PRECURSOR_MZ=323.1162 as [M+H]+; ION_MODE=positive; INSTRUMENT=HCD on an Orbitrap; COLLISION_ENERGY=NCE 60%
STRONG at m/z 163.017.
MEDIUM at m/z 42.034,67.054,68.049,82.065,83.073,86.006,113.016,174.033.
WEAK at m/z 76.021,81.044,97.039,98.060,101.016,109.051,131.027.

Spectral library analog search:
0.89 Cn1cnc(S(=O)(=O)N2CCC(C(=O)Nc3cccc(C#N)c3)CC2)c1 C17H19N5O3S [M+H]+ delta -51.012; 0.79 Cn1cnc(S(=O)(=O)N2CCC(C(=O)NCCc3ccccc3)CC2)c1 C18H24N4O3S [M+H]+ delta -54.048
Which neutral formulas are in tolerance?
C17H14F4N2 (-1.2 ppm), C14H18N4O3S (-3.2 ppm), C10H20F2O9 (+4.3 ppm); 30 CHNOPSFCl formulas within 5 ppm
What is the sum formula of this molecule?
C14H18N4O3S
Functional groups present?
sulfonamide; pyridine; piperidine; imidazole
Which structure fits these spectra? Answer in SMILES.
Cn1cnc(S(=O)(=O)N2CCCC(Oc3ccncc3)C2)c1
